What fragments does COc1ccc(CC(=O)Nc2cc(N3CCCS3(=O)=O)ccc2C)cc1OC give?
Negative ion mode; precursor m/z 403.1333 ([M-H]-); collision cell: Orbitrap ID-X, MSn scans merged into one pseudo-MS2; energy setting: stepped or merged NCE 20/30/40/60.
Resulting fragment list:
m/z          intensidade
-------------------------
41.0032      0.05
63.9621      0.14
65.0033      0.03
90.9854      0.11
93.0346      0.36
111.0244     0.08
121.0293     1.00
136.0522     0.52
311.1394     0.08
403.1326     0.58
